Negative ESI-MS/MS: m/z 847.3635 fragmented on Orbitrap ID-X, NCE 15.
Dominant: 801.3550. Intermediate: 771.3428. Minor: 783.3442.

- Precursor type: [M+HCOO]-
- Neutral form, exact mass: 802.3650
- State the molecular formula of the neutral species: C40H50N8O10
- Any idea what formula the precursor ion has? C41H51N8O12-
- Which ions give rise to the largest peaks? 801.3550 C40H49N8O10-, 783.3442 C40H47N8O9-
- Which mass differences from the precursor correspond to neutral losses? CH2O2 (formic acid from the adduct) to 801.3550
- Compound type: Carboxylic acids and derivatives / Amino acids, peptides, and analogues
- Tentative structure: C(=O)(NC(Cc1ccccc1)C(=O)NCC(=O)NC(Cc1ccc(O)cc1)C(=O)N1CCCC1C(=O)NC(CO)C(N)=O)C(C)NC(=O)C(N)Cc1ccc(O)cc1
- Name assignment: Dermorphin
- Taxa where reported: Agalychnis callidryas
